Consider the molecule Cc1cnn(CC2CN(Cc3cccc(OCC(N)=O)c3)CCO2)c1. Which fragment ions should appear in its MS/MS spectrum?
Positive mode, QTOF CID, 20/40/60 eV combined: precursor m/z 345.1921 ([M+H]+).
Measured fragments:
m/z:77.039 | height:9;
m/z:79.054 | height:4;
m/z:91.054 | height:3;
m/z:95.060 | height:2;
m/z:98.060 | height:3;
m/z:107.049 | height:74;
m/z:121.076 | height:6;
m/z:139.087 | height:8;
m/z:164.071 | height:62;
m/z:263.139 | height:4;
m/z:345.193 | height:100
